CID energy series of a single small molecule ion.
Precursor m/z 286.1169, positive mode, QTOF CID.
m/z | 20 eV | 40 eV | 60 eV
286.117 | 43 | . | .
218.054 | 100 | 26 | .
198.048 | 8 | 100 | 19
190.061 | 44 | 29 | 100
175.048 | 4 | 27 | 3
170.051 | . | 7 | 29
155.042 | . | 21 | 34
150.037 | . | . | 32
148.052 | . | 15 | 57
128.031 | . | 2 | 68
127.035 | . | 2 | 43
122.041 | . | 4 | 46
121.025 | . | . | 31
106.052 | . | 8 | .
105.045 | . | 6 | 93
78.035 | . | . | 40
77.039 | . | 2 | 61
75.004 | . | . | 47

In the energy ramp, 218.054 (C8H7F3N3O+) starts as the base peak and 190.061 (C7H7F3N3+) ends as it.
ADDUCT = [M+H-H2O]+
FORMULA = C13H16F3N3O2
SMILES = CC(O)(C(=O)N1CCc2[nH]nc(C(F)(F)F)c2C1)C1CC1
NAME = 2-cyclopropyl-2-hydroxy-1-[3-(trifluoromethyl)-1H,4H,5H,6H,7H-pyrazolo[4,3-c]pyridin-5-yl]propan-1-one
